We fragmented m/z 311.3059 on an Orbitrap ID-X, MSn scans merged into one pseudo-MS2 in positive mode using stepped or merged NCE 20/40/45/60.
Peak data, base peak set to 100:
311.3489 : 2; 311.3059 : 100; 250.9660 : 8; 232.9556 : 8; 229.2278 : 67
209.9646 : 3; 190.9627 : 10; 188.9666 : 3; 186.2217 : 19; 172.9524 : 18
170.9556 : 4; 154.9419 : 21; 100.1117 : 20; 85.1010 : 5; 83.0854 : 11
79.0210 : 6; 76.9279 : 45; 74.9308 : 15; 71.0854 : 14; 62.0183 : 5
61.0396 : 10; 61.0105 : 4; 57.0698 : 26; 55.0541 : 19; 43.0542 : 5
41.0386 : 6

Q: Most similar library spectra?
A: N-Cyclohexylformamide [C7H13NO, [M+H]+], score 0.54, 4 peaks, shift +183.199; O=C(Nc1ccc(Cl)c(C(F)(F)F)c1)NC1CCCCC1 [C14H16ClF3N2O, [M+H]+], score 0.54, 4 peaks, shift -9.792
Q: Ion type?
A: [M+H]+
Q: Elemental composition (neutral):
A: C19H38N2O
Q: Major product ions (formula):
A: 229.2278 C13H29N2O+, 100.1117 C6H14N+, 57.0698 C4H9+
Q: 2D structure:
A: C1(NC(=O)NCCCCCCCCCCCC)CCCCC1
Q: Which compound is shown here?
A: 1-cyclohexyl-3-dodecylurea
